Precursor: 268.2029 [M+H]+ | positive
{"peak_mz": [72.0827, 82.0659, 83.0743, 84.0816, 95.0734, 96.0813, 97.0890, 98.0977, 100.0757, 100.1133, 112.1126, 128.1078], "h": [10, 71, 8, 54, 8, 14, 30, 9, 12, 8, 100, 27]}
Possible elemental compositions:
C11H26FN3O3 (-0.7 ppm), C7H25N9S (+1.0 ppm), C14H25N3O2 (+3.5 ppm), C9H26ClN7 (+6.7 ppm), C7H22FN9O (+9.3 ppm)
Which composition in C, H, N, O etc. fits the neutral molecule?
C14H25N3O2
Tentative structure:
CCCc1nc(CN2CCCOC(C(C)C)C2)no1
Instrument:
Bruker timsTOF Pro 2
Which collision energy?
60 eV
Collision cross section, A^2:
165.4
